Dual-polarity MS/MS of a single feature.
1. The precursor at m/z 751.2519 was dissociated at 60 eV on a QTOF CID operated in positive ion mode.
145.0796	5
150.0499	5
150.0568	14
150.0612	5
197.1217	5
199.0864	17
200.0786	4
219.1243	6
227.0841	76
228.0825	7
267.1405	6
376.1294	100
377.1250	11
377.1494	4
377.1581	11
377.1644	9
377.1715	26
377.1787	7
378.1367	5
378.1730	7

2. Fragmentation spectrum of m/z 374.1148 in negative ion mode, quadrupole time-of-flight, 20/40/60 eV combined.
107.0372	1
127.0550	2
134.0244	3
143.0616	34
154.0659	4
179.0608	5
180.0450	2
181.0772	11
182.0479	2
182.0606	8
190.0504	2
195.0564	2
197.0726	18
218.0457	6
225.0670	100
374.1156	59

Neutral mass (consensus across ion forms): 375.1223 from 751.2519 as [2M+H]+, 375.1221 from 374.1148 as [M-H]-
{"formula": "C21H17N3O4", "fragments": "from the [2M+H]+ precursor, 376.1294 C21H18N3O4+, 199.0864 C12H11N2O+, 150.0568 C8H8NO2+", "smiles": "O=C(Nc1cccc2cnccc12)C1CC(=O)N(c2ccc3c(c2)OCO3)C1", "name": "1-(1,3-dioxaindan-5-yl)-N-(isoquinolin-5-yl)-5-oxopyrrolidine-3-carboxamide"}
